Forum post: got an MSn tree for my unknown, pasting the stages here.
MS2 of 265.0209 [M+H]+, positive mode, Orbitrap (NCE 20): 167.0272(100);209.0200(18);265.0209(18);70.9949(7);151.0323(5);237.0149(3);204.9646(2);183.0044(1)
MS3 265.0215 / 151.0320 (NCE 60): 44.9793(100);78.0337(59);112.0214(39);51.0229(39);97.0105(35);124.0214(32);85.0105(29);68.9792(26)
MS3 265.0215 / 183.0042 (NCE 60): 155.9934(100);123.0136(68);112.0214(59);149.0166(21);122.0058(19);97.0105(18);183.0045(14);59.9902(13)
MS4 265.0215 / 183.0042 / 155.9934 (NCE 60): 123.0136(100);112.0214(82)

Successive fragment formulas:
C10H9N4OS2+, minus C3H2N2OS gives C7H7N2S+
Provide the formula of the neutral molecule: C10H8N4OS2
2D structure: n1cn(Cc2csnn2)c(=O)c2scc(C)c12
